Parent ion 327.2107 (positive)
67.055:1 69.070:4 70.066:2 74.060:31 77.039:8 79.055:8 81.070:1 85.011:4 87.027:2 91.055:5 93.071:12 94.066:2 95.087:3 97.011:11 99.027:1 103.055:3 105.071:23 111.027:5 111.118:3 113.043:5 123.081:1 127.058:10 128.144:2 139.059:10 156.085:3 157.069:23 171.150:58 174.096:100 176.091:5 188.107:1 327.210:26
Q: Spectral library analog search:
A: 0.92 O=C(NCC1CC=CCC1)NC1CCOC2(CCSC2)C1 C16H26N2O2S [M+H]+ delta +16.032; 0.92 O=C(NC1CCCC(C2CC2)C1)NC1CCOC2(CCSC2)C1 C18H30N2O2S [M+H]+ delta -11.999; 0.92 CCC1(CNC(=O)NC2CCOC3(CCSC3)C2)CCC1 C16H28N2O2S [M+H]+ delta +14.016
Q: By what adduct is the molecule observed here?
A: [M+H]+
Q: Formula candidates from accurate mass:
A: C15H24F2N6 (+1.1 ppm), C17H30N2O2S (+1.9 ppm), C14H29ClF2N4 (-4.5 ppm), C12H31ClN6S (+4.5 ppm), C9H27ClN10O (-7.2 ppm); 24 CHNOPSFCl formulas within 10 ppm
Q: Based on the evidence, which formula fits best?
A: C17H30N2O2S
Q: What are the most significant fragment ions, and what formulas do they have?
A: 174.096 C8H16NOS+; 171.150 C9H19N2O+; 157.069 C8H13OS+; 139.059 C8H11S+; 105.071 C8H9+; 97.011 C5H5S+; 93.071 C7H9+; 74.060 C3H8NO+
Q: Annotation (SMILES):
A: C1SCCC12CC(NC(=O)NC1CCCCCCC1)CCO2
Q: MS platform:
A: Bruker timsTOF Pro 2
Q: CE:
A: stepped 20/40/60 eV
Q: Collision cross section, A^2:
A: 184.3
